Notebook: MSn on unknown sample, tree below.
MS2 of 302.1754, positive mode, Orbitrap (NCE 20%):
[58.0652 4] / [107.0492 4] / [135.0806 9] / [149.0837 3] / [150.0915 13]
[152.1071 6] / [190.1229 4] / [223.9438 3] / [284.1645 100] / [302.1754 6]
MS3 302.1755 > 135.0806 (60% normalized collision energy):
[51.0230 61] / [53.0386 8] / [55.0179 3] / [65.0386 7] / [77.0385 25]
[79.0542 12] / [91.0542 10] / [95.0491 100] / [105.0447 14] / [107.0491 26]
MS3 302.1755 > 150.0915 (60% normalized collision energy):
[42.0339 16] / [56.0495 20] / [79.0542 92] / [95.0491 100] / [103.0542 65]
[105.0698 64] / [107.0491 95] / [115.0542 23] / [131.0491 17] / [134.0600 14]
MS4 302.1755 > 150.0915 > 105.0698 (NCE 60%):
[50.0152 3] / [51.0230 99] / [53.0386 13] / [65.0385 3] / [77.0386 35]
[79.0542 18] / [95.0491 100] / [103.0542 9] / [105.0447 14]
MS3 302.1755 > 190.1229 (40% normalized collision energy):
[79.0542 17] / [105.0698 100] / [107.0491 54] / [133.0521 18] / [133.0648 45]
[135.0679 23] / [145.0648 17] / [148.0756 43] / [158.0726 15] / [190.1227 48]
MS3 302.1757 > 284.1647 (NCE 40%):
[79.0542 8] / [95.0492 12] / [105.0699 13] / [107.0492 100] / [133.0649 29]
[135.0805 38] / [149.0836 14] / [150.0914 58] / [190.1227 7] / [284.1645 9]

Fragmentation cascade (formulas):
C18H24NO3+ -(C9H13NO2)-> C9H11O+
C18H24NO3+ -(C9H12O2)-> C9H12NO+ -(CH3NO)-> C8H9+
C18H24NO3+ -(C6H8O2)-> C12H16NO+
C18H24NO3+ -(H2O)-> C18H22NO2+
Adduct	[M+H]+
Formula	C18H23NO3
Smiles	CC(COc1ccccc1)NC(C)C(O)c1ccc(O)cc1
Name	isoxsuprine
